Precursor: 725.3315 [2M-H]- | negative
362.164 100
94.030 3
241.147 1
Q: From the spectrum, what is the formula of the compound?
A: C20H21N5O2
Q: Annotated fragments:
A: 362.164 C20H20N5O2-, 94.030 C5H4NO-
Q: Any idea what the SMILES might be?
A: O=C(Nc1ccc(-c2nnc3n2CCCCCC3)cc1)c1ccc(=O)[nH]c1
Q: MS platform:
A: Bruker timsTOF Pro 2
Q: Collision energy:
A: 20/40/60 eV combined
Q: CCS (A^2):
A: 274.2
